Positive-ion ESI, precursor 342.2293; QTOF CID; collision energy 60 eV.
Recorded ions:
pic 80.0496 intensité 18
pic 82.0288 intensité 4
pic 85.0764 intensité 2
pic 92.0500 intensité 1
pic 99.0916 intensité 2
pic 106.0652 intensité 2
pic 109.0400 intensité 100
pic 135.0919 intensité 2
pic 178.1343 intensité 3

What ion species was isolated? [M+H]+
Uncharged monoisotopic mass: 341.2216
State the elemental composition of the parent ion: C19H28N5O+
Major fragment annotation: 109.0400 C5H5N2O+; 82.0288 C4H4NO+; 80.0496 C5H6N+
What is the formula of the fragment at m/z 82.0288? C4H4NO+
Loss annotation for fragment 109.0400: C14H23N3
MolecularFormula: C19H27N5O
IHD? 9
What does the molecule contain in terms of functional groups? amide, tertiary amine, pyridine, piperazine, pyrazole
Output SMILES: Cc1c(C(=O)N2CCN(Cc3ccncc3)CC2)cnn1C(C)(C)C
